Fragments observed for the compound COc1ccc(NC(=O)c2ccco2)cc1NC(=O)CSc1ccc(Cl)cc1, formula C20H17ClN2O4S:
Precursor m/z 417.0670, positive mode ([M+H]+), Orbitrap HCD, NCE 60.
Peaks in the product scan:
44.979 18
95.012 64
108.044 18
110.060 9
137.071 100
138.079 10
140.070 19
156.987 24
189.066 11
215.082 11
218.069 26
233.092 14
